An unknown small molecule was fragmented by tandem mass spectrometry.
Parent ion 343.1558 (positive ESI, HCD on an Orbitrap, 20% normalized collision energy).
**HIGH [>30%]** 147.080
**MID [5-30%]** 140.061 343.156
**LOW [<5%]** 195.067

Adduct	[M+H]+
Neutral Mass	342.1492
Precursor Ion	C18H20FN4O2+
Fragments	147.080 C10H11O+; 140.061 C6H7FN3+
Formula	C18H19FN4O2
Rdbe	11
Groups	amide, lactam, benzene ring, piperazine, pyrimidine, aryl fluoride
Smiles	Cc1cc(C)c(C(=O)N2CCN(c3ncc(F)cn3)C(=O)C2)c(C)c1
Name	1-(5-Fluoropyrimidin-2-yl)-4-(2,4,6-trimethylbenzoyl)piperazin-2-one
